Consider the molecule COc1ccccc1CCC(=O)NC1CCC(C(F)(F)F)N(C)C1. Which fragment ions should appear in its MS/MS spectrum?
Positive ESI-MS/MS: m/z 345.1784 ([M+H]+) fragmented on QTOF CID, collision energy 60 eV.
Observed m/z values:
82.0660[104](C5H8N+) 91.0547[1000](C7H7+) 96.0814[95](C6H10N+) 97.0889[121](C6H11N+) 105.0705[105]
121.0654[308] 138.0532[206](C5H7F3N+) 166.0845[885](C7H11F3N+)
CCS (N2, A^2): 170.3
